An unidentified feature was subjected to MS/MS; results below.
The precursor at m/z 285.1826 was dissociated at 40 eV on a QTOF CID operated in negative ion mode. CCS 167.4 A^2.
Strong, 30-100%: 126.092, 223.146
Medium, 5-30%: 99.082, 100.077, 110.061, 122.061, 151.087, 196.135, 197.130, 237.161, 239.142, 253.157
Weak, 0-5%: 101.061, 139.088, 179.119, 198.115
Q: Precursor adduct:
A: [M-H]-
Q: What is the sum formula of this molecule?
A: C14H26N2O4
Q: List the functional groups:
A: amide, alcohol, pyrrolidine
Q: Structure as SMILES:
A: CC(O)C(CO)NC(=O)C1CCCN1C(=O)C(C)(C)C
